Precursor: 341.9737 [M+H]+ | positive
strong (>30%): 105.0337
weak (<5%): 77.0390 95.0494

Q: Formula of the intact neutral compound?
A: C11H8IN3O2
Q: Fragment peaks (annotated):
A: 105.0337 C7H5O+
Q: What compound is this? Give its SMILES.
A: O=C(Nc1[nH]c(=O)ncc1I)c1ccccc1
Q: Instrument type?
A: Orbitrap ID-X
Q: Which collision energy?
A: 30% (normalized)
